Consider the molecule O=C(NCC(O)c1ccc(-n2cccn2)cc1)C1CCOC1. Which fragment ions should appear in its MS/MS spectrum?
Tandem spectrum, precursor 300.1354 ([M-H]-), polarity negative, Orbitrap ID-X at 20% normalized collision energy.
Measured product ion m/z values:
30-100%: 156.0656	300.1344 | 5-30%: 126.0551	185.0713	270.1244	282.1236
